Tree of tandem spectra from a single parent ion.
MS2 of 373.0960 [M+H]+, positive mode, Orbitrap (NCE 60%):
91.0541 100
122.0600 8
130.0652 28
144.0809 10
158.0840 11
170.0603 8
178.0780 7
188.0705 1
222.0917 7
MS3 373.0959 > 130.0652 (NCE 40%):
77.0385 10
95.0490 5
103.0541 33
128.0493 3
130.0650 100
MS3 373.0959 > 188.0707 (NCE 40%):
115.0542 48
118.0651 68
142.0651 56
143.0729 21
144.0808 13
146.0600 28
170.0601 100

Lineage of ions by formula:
C19H18ClN2O4+ -(C10H10ClNO4)-> C9H8N+
C19H18ClN2O4+ -(C8H8ClNO2)-> C11H10NO2+
Question: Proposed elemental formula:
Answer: C19H17ClN2O4
Question: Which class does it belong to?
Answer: Carboxylic acids and derivatives / Amino acids, peptides, and analogues
Question: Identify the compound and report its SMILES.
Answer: O=C(COc1ccc(Cl)cc1)NC(Cc1c[nH]c2ccccc12)C(=O)O
